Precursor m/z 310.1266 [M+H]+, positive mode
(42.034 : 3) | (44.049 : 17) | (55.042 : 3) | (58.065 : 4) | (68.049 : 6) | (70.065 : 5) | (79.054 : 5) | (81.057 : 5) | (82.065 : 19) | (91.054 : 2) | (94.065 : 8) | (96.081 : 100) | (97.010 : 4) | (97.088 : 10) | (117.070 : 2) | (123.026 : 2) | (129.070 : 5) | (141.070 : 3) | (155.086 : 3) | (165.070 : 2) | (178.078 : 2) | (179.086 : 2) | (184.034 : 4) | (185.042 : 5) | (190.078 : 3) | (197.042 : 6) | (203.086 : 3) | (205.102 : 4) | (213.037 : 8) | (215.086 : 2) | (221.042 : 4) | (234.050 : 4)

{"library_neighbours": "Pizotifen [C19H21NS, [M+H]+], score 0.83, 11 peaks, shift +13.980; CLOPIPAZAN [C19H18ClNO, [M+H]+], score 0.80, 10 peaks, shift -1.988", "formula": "C19H19NOS", "precursor_ion": "C19H20NOS+", "class": "Organoheterocyclic compounds > Cycloheptathiophenes", "smiles": "CN1CCC(=C2c3ccccc3CC(=O)c3sccc32)CC1", "name": "ketotifen", "instrument": "Orbitrap ID-X", "collision_energy": "NCE 60%"}
